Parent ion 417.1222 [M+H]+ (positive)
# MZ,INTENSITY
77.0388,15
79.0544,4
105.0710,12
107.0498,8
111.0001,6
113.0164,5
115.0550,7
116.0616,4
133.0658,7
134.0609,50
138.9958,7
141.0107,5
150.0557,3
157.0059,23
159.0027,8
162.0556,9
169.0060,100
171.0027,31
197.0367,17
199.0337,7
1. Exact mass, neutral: 416.1139
2. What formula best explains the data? C21H21ClN2O5
3. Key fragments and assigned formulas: 169.0060 C8H6ClO2+; 157.0059 C7H6ClO2+; 134.0609 C8H8NO+
4. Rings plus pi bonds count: 12
5. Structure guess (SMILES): c1ccc2c(c1)OCC(=O)N2CCC(=O)NCc1cc(Cl)c2c(c1)OCCCO2
6. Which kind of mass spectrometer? Bruker timsTOF Pro 2
7. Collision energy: 60 eV
8. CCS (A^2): 205.7
